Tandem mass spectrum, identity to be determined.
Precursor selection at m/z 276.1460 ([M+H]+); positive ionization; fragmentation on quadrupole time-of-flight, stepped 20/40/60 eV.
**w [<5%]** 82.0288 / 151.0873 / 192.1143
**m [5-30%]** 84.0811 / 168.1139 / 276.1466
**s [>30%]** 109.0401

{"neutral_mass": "275.1382", "precursor_ion": "C13H18N5O2+", "fragments": "168.1139 C8H14N3O+; 109.0401 C5H5N2O+; 84.0811 C5H10N+", "formula": "C13H17N5O2", "rdbe": "8", "groups": "amide; pyrazole", "smiles": "Cc1[nH]ncc1C(=O)NC1CCCC1Oc1cn[nH]c1", "name": "5-methyl-N-[(1S,2R)-2-(1H-pyrazol-4-yloxy)cyclopentyl]-1H-pyrazole-4-carboxamide"}
